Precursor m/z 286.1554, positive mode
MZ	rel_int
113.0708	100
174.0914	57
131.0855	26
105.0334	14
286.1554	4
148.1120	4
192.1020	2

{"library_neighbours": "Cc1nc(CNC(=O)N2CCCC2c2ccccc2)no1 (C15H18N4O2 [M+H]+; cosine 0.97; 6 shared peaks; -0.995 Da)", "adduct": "[M+H]+", "neutral_mass": "285.1477", "formula": "C16H19N3O2", "rdbe": "9", "groups": "urea; benzene ring; pyrrolidine", "smiles": "Cc1cc(CNC(=O)N2CCCC2c2ccccc2)no1", "instrument": "Orbitrap ID-X", "collision_energy": "20% (normalized)"}
